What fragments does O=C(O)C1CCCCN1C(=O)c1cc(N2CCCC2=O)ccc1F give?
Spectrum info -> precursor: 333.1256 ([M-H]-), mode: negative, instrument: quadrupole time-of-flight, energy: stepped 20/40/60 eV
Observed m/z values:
**low abundance, ≤ 5 %** 215.082 [C12H11N2O2-] 227.083 [C13H11N2O2-] 240.091 [C14H12N2O2-] 241.135 [C15H17N2O-] 313.118 [C17H17N2O4-]
**less abundant, 5–30 %** 158.061 [C10H8NO-] 267.114 [C16H15N2O2-] 287.120 [C16H16FN2O2-] 289.137 [C16H18FN2O2-]
**abundant, > 30 %** 178.067 [C10H9FNO-] 269.130 [C16H17N2O2-] 333.126 [C17H18FN2O4-]
